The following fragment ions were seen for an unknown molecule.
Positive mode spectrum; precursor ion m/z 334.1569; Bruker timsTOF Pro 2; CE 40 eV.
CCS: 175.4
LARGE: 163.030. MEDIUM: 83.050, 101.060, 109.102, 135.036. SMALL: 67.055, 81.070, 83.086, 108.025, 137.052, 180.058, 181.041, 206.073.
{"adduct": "[M+H]+", "formula": "C17H20FN3O3", "smiles": "CC(NC(=O)c1ncc2c(F)cccn12)C1CC(C(=O)O)C1(C)C"}
